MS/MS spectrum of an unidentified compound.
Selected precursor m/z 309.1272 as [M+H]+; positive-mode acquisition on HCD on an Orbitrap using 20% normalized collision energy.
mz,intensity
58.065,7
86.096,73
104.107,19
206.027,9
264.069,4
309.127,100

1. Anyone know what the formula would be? C15H20N2O3S
2. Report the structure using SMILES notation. CN(C)CCCOC(=O)CC1Sc2ccccc2NC1=O
